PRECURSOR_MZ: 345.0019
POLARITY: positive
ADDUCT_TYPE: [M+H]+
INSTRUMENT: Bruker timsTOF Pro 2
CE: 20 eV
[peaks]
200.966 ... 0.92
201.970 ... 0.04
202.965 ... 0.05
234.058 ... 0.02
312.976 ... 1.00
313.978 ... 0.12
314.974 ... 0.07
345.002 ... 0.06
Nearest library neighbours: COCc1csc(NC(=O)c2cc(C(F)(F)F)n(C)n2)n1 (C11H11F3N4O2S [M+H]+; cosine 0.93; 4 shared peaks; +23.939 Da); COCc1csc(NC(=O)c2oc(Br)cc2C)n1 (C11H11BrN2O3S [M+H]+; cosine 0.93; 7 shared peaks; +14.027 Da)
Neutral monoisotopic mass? 343.9943
Molecular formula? C11H13BrN4O2S
Determine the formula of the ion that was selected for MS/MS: C11H14BrN4O2S+
Which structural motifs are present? amide, methoxy, pyrazole, thiazole, aryl bromide
Candidate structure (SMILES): COCc1csc(NC(=O)c2nn(C)c(C)c2Br)n1
